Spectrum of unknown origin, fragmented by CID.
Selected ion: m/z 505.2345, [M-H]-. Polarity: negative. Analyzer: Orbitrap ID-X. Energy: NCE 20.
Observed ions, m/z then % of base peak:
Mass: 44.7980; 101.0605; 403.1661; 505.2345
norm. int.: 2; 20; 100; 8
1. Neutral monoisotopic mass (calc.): 506.2435
2. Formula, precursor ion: C28H38ClO6-
3. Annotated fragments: 403.1661 C23H28ClO4-, 101.0605 C5H9O2-
4. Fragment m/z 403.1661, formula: C23H28ClO4-
5. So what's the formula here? C28H39ClO6
6. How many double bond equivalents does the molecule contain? 9
7. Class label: Carbonyl compounds
8. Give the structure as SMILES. CC(=CCc1c(O)c(Cl)c(C)c(C=O)c1O)C(CC1(C)C(C)CCC(=O)C1C)OC(=O)CC(C)C
9. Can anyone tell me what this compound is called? Cylindrol A4
